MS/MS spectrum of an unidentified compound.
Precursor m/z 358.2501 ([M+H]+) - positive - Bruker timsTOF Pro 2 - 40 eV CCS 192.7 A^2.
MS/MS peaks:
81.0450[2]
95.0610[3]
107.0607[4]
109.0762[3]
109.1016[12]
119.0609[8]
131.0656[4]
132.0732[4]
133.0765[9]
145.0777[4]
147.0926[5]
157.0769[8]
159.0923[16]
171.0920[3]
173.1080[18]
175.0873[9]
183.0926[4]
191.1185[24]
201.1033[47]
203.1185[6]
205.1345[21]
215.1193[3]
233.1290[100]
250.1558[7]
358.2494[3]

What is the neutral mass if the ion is [M+H]+? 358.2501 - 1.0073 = 357.2428 Da.
Within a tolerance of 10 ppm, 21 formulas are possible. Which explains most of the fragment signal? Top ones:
C12H33FN7O2P +3.0 ppm, 52%
C21H31N3O2 +3.3 ppm, 96%
C11H29F2N9O2 +4.5 ppm, 58%
C16H32ClN7 +5.7 ppm, 76%
C14H28FN9O +7.7 ppm, 63%
We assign C21H31N3O2, which fits the MS/MS peaks best (+3.3 ppm; RDBE = 8).
Peak-by-peak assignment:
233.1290 C13H17N2O2+, loss of C8H15N
205.1345 C12H17N2O+, loss of C9H15NO
201.1033 C12H13N2O+, loss of C9H19NO
191.1185 C11H15N2O+, loss of C10H17NO
173.1080 C11H13N2+, loss of C10H19NO2
159.0923 C10H11N2+, loss of C11H21NO2
109.1016 C8H13+, loss of C13H19N3O2
Portions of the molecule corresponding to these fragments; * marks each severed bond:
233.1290 *C(=O)C1C2CCC1(c1ccnn1CCOC)C2
205.1345 *C1C2CCC1(c1ccnn1CCOC)C2
201.1033 *CCn1nccc1C12CCC(C1)C2C(*)=O
173.1080 *CCn1nccc1C12CCC(C1)C2*
Final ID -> COCCn1nccc1C12CCC(C1)C2C(=O)NCCC1=CCCCC1 | C21H31N3O2
